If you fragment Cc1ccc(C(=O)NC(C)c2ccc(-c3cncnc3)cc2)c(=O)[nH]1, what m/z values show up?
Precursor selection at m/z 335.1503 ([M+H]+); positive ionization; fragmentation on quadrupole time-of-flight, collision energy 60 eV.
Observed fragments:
strong (>30%): 128.063 136.040 [C7H6NO2+] 157.077 [C10H9N2+] 183.092 [C12H11N2+] 184.087 [C11H10N3+] 185.095
medium (5-30%): 108.045 [C6H6NO+] 127.055 129.070 156.075 168.068 [C11H8N2+] 200.119 [C12H14N3+]
CCS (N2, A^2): 195.9
